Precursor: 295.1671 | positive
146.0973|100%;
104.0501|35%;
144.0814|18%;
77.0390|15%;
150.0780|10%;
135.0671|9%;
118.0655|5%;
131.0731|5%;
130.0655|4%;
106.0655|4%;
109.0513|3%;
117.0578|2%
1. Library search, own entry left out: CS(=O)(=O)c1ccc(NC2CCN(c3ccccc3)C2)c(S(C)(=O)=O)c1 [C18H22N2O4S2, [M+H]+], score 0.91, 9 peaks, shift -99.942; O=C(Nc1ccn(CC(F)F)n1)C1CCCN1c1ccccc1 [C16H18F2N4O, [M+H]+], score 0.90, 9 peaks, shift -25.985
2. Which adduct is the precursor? [M+H]+
3. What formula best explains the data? C16H18N6
4. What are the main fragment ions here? 150.0780 C6H8N5+, 146.0973 C10H12N+, 144.0814 C10H10N+, 104.0501 C7H6N+, 77.0390 C6H5+
5. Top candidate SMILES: c1nc2nc(C)cc(NC3CCN(c4ccccc4)C3)n2n1
6. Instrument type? Bruker timsTOF Pro 2
7. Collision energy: 40 eV
8. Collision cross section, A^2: 175.4
